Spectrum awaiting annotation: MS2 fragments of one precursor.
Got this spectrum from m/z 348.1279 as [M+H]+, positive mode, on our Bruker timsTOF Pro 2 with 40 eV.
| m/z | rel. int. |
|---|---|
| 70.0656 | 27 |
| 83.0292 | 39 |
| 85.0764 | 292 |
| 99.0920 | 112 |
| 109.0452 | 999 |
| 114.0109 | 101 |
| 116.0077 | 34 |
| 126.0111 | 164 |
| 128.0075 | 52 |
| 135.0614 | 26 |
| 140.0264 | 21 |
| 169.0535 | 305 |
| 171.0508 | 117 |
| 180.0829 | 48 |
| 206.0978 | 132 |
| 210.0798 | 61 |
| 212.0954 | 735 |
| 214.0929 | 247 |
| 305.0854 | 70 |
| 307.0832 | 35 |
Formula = C18H19ClFN3O
Smiles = O=C(Cc1cccc(F)c1)N1CCN(Cc2ccncc2Cl)CC1
